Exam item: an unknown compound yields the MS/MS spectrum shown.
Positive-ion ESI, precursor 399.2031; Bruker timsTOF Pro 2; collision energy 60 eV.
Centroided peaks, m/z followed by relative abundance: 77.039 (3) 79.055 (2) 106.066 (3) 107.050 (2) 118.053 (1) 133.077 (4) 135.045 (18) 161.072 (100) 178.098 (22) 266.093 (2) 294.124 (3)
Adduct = [M+H]+
Neutral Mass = 398.1954
Precursor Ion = C21H27N4O4+
Fragments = 294.124 C17H16N3O2+; 178.098 C9H12N3O+; 161.072 C9H9N2O+; 135.045 C8H7O2+; 133.077 C8H9N2+
Diagnostic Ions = 77.039 = phenyl
Formula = C21H26N4O4
Rdbe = 11
Groups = amide, phenol, benzene ring, morpholine, pyrazole
Smiles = Cc1cccc(C(=O)NCC2CCn3ncc(C(=O)N4CCOCC4)c3C2)c1O
Name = 2-hydroxy-3-methyl-N-{[3-(morpholine-4-carbonyl)-4H,5H,6H,7H-pyrazolo[1,5-a]pyridin-5-yl]methyl}benzamide
